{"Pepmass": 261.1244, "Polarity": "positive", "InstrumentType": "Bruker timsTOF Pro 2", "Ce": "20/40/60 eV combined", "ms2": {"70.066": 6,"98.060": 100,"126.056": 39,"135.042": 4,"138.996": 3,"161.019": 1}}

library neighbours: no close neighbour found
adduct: [M+H]+
candidate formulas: C12H21O4P (-2.4 ppm), C14H16N2O3 (+4.0 ppm), C8H17N6O2P (+7.9 ppm); 19 CHNOPSFCl formulas within 10 ppm
formula: C14H16N2O3
fragments: 126.056 C6H8NO2+, 98.060 C5H8NO+, 70.066 C4H8N+
rdbe: 8
groups: amide; lactam; benzene ring
smiles: O=C1CCCN1CC(=O)N1CCOc2ccccc21
